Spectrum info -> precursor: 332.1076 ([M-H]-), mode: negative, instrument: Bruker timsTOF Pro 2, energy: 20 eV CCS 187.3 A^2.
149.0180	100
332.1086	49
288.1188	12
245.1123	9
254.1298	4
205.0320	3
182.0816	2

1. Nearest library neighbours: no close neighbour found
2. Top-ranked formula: C16H19N3O3S
3. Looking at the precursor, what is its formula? C16H18N3O3S-
4. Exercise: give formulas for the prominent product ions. 288.1188 C15H18N3OS-; 149.0180 C7H5N2S-
5. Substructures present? carboxylic acid; amide; thiophene; pyrazole
6. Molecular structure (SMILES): O=C(NC(C(=O)O)C1CCCCC1)c1ccc(-c2cc[nH]n2)s1
